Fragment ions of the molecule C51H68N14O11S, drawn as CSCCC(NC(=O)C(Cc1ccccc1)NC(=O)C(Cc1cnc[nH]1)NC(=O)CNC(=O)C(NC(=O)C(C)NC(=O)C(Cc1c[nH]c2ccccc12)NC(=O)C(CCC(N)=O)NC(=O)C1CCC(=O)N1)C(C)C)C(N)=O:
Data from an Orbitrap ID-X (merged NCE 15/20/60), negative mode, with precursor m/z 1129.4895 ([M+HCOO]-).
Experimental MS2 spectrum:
108.0560 52
127.0506 82
136.0508 57
153.0772 58
172.1082 35
175.0616 100
184.0715 38
225.1346 40
